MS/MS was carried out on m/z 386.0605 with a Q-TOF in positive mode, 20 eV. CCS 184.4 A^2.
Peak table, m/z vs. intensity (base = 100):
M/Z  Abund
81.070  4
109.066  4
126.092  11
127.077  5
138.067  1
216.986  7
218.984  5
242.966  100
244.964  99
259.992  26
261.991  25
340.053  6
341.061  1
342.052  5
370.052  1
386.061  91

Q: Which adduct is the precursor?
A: [M+H]+
Q: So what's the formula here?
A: C16H20BrNO5
Q: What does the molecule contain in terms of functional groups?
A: carboxylic acid; amide; methoxy; benzene ring; aryl bromide
Q: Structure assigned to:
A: 4-(4-bromo-3,5-dimethoxybenzamido)cyclohexane-1-carboxylic acid
Q: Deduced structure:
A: COc1cc(C(=O)NC2CCC(C(=O)O)CC2)cc(OC)c1Br
